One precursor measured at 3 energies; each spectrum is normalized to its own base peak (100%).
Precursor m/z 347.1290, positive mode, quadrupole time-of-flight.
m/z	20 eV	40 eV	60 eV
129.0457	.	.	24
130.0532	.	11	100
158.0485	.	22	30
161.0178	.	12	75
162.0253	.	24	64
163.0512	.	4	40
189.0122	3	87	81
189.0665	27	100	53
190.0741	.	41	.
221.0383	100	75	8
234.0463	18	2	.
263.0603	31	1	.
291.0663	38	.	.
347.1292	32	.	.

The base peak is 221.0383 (C10H9N2O2S+) when the collision energy is low and 130.0532 (C8H6N2+) when it is high.
- Determine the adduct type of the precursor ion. [M+H]+
- Annotate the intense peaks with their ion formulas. 291.0663 C11H11N6O2S+; 221.0383 C10H9N2O2S+; 189.0665 C10H9N2O2+; 189.0122 C9H5N2OS+; 163.0512 C8H7N2O2+; 162.0253 C8H6N2S+; 161.0178 C8H5N2S+; 130.0532 C8H6N2+
- Composition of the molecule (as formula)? C15H18N6O2S
- SMILES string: c1ccn2cc(CSc3nnnn3C(C)(C)C)nc2c1C(=O)OC
- Which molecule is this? methyl 2-{[(1-tert-butyl-1H-1,2,3,4-tetrazol-5-yl)sulfanyl]methyl}imidazo[1,2-a]pyridine-8-carboxylate
